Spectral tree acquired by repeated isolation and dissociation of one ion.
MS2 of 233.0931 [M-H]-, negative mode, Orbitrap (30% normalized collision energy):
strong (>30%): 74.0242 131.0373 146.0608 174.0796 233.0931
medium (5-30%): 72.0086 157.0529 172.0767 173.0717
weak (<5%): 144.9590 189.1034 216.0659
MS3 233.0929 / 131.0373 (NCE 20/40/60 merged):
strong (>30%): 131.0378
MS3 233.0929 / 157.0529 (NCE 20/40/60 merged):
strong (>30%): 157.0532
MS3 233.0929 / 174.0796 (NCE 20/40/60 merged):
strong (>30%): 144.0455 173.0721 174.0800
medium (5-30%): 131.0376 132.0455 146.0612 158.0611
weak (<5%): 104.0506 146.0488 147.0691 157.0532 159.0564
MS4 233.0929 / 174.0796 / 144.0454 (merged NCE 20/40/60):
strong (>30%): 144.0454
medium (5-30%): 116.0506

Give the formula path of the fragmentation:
C12H13N2O3-, minus C4H8NO2 gives C8H5NO-
C12H13N2O3-, minus C2H6NO2 gives C10H7NO-
C12H13N2O3-, minus C2H3O2 gives C10H10N2O-, minus CH4N gives C9H6NO-
Top-ranked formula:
C12H14N2O3
What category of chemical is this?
Indoles and derivatives
NP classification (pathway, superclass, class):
Amino acids and Peptides; Small peptides
2D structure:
COc1ccc2[nH]cc(CC(N)C(=O)O)c2c1
Substance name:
5-Methoxy-dl-tryptophan
